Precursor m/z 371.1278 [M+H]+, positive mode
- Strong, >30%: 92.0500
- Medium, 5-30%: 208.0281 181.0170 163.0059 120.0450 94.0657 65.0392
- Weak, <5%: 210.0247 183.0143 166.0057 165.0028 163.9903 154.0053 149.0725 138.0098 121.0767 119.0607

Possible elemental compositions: C17H18N6O2S (-1.8 ppm), C19H19ClN4O2 (+2.4 ppm), C16H23Cl2F3N2 (+4.0 ppm), C24H19ClN2 (-8.5 ppm), C9H14F4N10O2 (-8.7 ppm); 120 CHNOPSFCl formulas within 10 ppm. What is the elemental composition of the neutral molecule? C19H19ClN4O2. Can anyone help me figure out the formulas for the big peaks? 208.0281 C9H7ClN3O+, 181.0170 C8H6ClN2O+, 163.9903 C8H3ClNO+, 163.0059 C8H4ClN2+, 120.0450 C7H6NO+, 94.0657 C6H8N+, 92.0500 C6H6N+. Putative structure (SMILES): CCCN(Cc1nc2cc(Cl)ccc2c(=O)[nH]1)C(=O)c1ccnc(C)c1. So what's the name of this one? N-[(7-chloro-4-oxo-3,4-dihydroquinazolin-2-yl)methyl]-2-methyl-N-propylpyridine-4-carboxamide. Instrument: Bruker timsTOF Pro 2. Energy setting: 60 eV. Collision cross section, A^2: 191.8.
